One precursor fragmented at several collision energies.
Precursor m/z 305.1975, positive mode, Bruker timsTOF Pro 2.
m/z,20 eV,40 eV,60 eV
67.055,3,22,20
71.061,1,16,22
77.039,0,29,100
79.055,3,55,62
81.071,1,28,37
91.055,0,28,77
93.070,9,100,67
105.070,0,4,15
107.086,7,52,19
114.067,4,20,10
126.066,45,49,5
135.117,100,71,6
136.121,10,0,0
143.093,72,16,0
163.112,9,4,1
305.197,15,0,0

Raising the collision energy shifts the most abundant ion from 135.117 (C10H15+) to 77.039 (C6H5+).
- Selected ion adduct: [M+H-H2O]+
- Give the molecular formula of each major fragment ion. 143.093 C5H11N4O+, 135.117 C10H15+, 126.066 C5H8N3O+, 114.067 C4H8N3O+, 107.086 C8H11+, 105.070 C8H9+, 93.070 C7H9+, 91.055 C7H7+
- Neutral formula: C16H26N4O3
- Output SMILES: CN(C)c1noc(CNC(=O)C2CC(O)(C3CCCCC3)C2)n1
